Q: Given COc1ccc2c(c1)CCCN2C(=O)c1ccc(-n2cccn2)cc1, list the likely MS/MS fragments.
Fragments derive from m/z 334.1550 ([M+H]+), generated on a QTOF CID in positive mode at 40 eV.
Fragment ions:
# tall (over 30%)
171.056
# medium (5 to 30%)
116.050 / 143.061 / 162.092
Ion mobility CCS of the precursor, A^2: 181.0
